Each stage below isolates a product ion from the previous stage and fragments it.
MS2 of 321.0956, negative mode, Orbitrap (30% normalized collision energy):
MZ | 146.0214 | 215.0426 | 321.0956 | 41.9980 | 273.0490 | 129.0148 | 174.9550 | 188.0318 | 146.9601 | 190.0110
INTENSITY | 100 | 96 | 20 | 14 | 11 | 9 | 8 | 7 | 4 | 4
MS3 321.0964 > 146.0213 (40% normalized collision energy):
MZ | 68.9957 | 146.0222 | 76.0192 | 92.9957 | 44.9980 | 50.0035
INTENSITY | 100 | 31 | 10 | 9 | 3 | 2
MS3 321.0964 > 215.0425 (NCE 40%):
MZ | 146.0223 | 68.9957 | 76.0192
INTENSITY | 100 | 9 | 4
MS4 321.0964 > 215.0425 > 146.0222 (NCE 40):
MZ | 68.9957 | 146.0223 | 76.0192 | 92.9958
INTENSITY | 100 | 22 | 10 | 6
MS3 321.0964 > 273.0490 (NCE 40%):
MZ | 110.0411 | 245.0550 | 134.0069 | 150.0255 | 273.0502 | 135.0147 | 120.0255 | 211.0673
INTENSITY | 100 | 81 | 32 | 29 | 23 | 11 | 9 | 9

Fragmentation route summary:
C15H12F3N4O- -(C9H9N3O)-> C6H3F3N-
Determine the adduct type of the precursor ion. [M-H]-
What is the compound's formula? C15H13F3N4O
Structure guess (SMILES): O=C(NC1CN(c2ccccn2)C1)c1ccc(C(F)(F)F)nc1
